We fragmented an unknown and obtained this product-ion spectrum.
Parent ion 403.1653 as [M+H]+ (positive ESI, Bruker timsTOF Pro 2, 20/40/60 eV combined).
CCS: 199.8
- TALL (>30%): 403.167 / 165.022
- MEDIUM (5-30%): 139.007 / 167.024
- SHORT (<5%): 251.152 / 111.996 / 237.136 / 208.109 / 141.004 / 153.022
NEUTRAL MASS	402.1571
PRECURSOR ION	C19H24ClN6O2+
FRAGMENTS	165.022 C8H6ClN2+
FORMULA	C19H23ClN6O2
RDBE	11
GROUPS	amide, methoxy, tertiary amine, pyridine, piperidine, imidazole, pyrazole
SMILES	c1(CN2CCCC(c3n[nH]cc3NC(=O)COC)C2)cn2cc(Cl)ccc2n1
